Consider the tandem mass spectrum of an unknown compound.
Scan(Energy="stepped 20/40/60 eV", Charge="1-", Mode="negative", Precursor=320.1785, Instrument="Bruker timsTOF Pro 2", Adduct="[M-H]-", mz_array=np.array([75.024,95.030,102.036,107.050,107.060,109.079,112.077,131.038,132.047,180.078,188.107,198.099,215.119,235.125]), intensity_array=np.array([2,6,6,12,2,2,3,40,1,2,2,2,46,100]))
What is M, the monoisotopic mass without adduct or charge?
321.1853
Which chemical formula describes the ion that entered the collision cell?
C17H23FN3O2-
Which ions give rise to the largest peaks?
235.125 C13H16FN2O-; 215.119 C13H15N2O-; 131.038 C8H5NO-; 107.050 C7H7O-; 95.030 C6H4F-
Annotate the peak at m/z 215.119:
C13H15N2O-
For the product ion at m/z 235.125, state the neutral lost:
C4H7NO
Proposed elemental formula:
C17H24FN3O2
Degrees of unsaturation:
7
What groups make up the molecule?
amide; urea; benzene ring; piperidine; aryl fluoride
Which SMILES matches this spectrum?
CC(C)NC(=O)N1CCCC(C(=O)NCc2ccccc2F)C1
